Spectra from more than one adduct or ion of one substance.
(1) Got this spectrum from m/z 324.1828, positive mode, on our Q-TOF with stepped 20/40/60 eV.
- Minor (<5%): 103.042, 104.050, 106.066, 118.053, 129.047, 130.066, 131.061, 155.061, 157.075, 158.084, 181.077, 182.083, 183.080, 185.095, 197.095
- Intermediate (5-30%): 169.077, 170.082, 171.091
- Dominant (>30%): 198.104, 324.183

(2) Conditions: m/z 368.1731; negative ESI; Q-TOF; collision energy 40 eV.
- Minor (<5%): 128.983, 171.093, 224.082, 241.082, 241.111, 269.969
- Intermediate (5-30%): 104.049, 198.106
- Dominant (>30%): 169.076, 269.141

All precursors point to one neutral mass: 323.1755 from 324.1828 as [M+H]+, 323.1749 from 368.1731 as [M+HCOO]-.
- State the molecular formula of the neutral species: C18H21N5O
- Top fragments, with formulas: from the [M+H]+ precursor, 198.104 C12H12N3+; 182.083 C12H10N2+; 171.091 C11H11N2+; 169.077 C11H9N2+
- Proposed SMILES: CCN(CCC#N)C(=O)CNc1ccc(-c2nccc(C)n2)cc1
